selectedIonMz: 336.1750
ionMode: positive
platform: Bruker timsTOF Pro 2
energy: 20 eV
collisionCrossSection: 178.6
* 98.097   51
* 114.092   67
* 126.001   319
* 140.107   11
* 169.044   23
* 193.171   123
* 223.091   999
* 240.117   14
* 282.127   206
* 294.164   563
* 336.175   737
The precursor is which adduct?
[M+H]+
m/z 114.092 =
C6H12NO+
What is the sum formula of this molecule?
C17H25N3O2S
What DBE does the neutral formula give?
7
Structural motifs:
amide
Which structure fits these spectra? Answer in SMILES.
c1(C)nscc1C(=O)N1CCCC(N(C(C)=O)C2CCC2)CC1
